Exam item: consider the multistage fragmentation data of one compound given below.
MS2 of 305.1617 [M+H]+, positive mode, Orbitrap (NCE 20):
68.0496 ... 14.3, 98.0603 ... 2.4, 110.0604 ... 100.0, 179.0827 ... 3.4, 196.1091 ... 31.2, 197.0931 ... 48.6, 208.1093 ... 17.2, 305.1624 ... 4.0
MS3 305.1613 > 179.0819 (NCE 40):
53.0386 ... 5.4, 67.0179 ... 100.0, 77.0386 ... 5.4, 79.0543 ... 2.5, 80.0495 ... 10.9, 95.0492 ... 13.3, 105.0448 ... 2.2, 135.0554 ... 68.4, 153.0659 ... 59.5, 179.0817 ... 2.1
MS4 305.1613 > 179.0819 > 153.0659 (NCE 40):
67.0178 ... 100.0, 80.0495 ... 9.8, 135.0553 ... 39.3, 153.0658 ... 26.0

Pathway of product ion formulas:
C15H21N4O3+ -(C6H10N2O)-> C9H11N2O2+ -(C2H2)-> C7H9N2O2+
Formula	C15H20N4O3
Smiles	Cc1noc(C)c1CNC(=O)c1n[nH]c2c1CC(C)OC2C
